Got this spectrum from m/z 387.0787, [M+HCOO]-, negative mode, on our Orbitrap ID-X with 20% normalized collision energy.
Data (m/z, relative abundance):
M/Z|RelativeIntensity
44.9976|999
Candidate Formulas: C15H19ClN2O3S (0.0 ppm), C14H16F5O2P (-0.9 ppm), C12H14N4O8 (-1.9 ppm), C16H12ClFN6 (+2.6 ppm); 51 CHNOPSFCl formulas within 5 ppm
Formula: C15H19ClN2O3S
Groups: sulfone; urea; benzene ring; aryl chloride
Smiles: O=C(NC1CCCC1)N1CC(S(=O)(=O)c2ccc(Cl)cc2)C1
